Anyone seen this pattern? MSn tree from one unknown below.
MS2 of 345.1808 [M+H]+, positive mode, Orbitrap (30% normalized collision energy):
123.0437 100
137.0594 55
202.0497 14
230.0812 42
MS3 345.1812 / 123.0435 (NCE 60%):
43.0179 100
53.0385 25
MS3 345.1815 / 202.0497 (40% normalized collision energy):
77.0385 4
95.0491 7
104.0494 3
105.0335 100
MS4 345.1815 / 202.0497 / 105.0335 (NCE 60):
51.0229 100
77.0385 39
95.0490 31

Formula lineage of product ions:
C19H25N2O4+, minus C12H18N2O2 gives C7H7O2+
C19H25N2O4+, minus C8H17NO gives C11H8NO3+, minus C4H3NO2 gives C7H5O+
formula: C19H24N2O4
smiles: CCCc1occc1C(=O)N1CCN(C(=O)c2cc(C)oc2C)CC1
